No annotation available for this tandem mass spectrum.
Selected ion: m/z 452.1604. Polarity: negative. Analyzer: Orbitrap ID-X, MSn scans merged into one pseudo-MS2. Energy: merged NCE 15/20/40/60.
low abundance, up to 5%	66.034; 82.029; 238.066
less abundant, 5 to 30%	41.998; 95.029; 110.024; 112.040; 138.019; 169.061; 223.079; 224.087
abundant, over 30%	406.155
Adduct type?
[M+HCOO]-
Neutral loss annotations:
CH2O2 (formic acid from the adduct) to 406.155
Which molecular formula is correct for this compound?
C23H22FN3O3
Which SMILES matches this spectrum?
COc1cc(CCC(=O)NCC(c2ccc(F)cc2)c2c[nH]c3ccccc23)on1
